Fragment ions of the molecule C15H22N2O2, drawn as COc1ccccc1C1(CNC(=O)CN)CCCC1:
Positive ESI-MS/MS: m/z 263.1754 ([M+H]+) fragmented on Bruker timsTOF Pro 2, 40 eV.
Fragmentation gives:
strong (>30%): 91.055 121.065
medium (5-30%): 93.070 81.070
weak (<5%): 98.097 79.055
CCS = 161.0
